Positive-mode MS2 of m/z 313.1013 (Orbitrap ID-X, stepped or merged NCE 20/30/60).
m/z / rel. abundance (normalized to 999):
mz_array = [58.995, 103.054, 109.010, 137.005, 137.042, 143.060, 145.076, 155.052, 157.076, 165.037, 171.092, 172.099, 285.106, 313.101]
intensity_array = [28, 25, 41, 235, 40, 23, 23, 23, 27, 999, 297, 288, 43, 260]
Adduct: [M+H]+
Neutral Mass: 312.0932
Precursor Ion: C17H17N2O2S+
Fragments: 285.106 C16H17N2OS+; 165.037 C9H9OS+; 137.042 C8H9S+; 137.005 C7H5OS+; 109.010 C6H5S+
Neutral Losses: CO (carbon monoxide) to 285.106
Formula: C17H16N2O2S
Rdbe: 11
Groups: amide; lactam; thioether; benzene ring
Smiles: CCSc1ccc(C(=O)N2CC(=O)Nc3ccccc32)cc1
